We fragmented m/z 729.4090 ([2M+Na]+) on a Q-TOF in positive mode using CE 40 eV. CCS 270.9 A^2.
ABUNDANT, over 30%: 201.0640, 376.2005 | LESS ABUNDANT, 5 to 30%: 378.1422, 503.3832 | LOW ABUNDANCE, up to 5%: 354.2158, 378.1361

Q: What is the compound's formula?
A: C21H27N3O2
Q: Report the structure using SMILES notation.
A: CC1CC(c2ccccc2)C(C)N1C(=O)c1[nH]c(C)c(C(N)=O)c1CC
